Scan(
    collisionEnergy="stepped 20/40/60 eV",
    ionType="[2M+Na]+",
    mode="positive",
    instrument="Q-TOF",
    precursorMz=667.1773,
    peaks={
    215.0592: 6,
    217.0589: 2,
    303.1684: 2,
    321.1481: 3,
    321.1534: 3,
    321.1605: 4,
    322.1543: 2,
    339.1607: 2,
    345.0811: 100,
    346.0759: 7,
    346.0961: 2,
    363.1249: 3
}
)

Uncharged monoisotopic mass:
322.0929
What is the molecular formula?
C16H13F3N2O2
Suggested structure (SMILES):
CNC(=O)c1ccc(NC(=O)c2ccc(C(F)(F)F)cc2)cc1
